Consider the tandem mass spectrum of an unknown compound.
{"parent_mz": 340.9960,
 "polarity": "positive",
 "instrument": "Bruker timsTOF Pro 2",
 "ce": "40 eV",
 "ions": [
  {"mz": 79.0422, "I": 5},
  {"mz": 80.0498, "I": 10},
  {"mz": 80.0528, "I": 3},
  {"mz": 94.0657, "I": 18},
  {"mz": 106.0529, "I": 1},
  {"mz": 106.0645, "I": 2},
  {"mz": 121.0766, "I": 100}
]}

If [M+H]+ is correct, the neutral compound is 340.9960 - 1.0073 = 339.9887 Da.
Elemental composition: C13H13BrN2O2S, +1.8 ppm, RDBE 8.
Working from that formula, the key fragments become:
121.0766 C7H9N2+, loss of C6H5BrO2S
94.0657 C6H8N+, loss of C7H6BrNO2S
80.0498 C5H6N+, loss of C8H8BrNO2S
79.0422 C5H5N+, loss of C8H9BrNO2S
Rough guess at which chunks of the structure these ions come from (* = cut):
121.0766 *NC(C)c1ccncc1
94.0657 *C(*)c1ccncc1
80.0498 *c1ccncc1
79.0422 *c1ccncc1
We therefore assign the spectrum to CC(NS(=O)(=O)c1ccccc1Br)c1ccncc1, a compound of formula C13H13BrN2O2S.
